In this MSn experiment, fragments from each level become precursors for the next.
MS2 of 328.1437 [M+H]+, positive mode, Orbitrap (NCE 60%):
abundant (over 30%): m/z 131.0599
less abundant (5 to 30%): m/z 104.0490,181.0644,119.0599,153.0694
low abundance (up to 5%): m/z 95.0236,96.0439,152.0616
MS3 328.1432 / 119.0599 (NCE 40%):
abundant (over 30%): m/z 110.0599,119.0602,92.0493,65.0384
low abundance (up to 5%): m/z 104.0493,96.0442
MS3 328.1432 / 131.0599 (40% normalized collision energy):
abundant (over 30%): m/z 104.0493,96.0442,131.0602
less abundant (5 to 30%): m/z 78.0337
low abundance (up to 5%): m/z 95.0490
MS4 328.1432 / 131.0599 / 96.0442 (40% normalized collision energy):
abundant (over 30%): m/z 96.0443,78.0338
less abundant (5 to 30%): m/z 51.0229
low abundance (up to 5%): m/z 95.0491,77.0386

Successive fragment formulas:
C21H18N3O+, minus C14H11NO gives C7H7N2+
C21H18N3O+, minus C13H11NO gives C8H7N2+
{"formula": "C21H17N3O", "smiles": "O=C(NCc1cnn2ccccc12)c1ccc(-c2ccccc2)cc1"}
